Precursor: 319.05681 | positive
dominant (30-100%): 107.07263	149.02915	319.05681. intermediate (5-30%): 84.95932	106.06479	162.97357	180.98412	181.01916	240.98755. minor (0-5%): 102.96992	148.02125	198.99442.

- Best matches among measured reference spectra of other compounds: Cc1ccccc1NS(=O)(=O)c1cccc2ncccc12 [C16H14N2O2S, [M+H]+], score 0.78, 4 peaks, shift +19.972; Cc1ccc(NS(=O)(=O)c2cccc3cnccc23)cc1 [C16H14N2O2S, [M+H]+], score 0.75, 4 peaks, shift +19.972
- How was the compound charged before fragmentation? [M+H]+
- Formula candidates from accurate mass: C15H14N2O2S2 (-0.4 ppm), C10H7ClN10O (+0.8 ppm), C7H16ClFN6OS2 (-1.3 ppm), C9H11ClF4N4O2 (-3.6 ppm), C23H7FO (+4.5 ppm); 46 CHNOPSFCl formulas within 5 ppm
- Candidate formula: C15H14N2O2S2
- Major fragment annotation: 240.98755 C12H5N2S2+; 149.02915 C8H7NS+; 107.07263 C7H9N+; 106.06479 C7H8N+
- Can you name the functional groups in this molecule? aniline nitrogen; sulfonamide; benzene ring; thiazole
- Structure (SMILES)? Cc1nc2ccc(S(=O)(=O)Nc3ccccc3C)cc2s1
- MS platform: Orbitrap ID-X
- CE: stepped or merged NCE 20/45/60
